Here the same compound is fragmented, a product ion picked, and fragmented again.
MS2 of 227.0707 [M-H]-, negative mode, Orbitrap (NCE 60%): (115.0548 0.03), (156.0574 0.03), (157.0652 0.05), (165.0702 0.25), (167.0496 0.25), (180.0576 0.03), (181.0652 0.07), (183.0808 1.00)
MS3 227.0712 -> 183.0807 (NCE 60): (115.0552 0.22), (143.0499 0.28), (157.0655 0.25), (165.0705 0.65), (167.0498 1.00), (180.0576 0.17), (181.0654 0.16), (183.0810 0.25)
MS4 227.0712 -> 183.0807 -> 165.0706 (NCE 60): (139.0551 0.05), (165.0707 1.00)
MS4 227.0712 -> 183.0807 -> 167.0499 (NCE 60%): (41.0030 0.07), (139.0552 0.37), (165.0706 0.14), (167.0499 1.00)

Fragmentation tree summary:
C14H11O3- -(CO2)-> C13H11O- -(H2O)-> C13H9-
C14H11O3- -(CO2)-> C13H11O- -(CH4)-> C12H7O-
Which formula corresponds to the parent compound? C14H12O3. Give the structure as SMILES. O=C(O)C1COc2ccc3ccccc3c2C1.
